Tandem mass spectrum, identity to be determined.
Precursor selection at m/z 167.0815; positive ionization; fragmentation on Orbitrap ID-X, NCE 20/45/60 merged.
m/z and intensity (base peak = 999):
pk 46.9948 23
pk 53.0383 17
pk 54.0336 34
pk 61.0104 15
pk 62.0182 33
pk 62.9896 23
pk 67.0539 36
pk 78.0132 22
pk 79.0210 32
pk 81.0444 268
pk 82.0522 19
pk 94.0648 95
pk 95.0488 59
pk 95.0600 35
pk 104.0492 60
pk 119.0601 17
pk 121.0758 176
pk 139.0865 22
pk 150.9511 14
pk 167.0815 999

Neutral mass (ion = [M+H]+): 167.0815 - 1.0073 = 166.0742 Da.
Lone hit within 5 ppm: C8H10N2O2; error 0.0 ppm; RDBE 5.
Fragment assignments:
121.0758 C7H9N2+, loss of formic acid (or H2O + CO) (CH2O2)
104.0492 C7H6N+, loss of CH5NO2
94.0648 C6H8N+, loss of C2H3NO2
81.0444 C4H5N2+, loss of C4H6O2
67.0539 C5H7+, loss of C3H4N2O2
Note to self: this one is C1c2cncn2CCC1C(=O)O, C8H10N2O2.
